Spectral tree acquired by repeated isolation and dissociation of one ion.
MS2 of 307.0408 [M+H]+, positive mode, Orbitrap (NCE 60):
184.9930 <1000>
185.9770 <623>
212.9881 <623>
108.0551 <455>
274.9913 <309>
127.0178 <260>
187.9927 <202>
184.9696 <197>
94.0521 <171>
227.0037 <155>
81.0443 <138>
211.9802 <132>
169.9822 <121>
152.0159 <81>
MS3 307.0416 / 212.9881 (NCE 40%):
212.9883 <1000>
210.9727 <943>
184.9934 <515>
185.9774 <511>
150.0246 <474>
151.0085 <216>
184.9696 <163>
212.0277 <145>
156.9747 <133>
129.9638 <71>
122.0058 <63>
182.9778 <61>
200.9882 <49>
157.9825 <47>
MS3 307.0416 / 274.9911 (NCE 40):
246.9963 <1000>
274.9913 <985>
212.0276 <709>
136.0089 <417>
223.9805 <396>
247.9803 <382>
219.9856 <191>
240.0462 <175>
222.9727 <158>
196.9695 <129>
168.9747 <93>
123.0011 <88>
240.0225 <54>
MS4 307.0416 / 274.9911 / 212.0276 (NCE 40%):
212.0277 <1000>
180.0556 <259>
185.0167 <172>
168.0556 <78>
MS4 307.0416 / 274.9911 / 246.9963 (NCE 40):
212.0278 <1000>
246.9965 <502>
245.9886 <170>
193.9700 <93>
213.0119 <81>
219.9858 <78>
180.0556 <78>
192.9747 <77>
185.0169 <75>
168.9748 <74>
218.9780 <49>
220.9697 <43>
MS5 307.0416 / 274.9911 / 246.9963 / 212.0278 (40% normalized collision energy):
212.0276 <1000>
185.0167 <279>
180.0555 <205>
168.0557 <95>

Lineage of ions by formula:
C13H12ClN4OS+, minus C5H6N2 gives C8H6ClN2OS+
C13H12ClN4OS+, minus CH6N gives C12H6ClN3OS+, minus CO gives C11H6ClN3S+, minus Cl gives C11H6N3S+
- Proposed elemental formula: C13H11ClN4OS
- What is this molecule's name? 7-chloro-4-methoxy-N-[(pyrimidin-2-yl)methyl]-1,3-benzothiazol-2-amine
- Structure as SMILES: c12nc(NCc3ncccn3)sc1c(Cl)ccc2OC
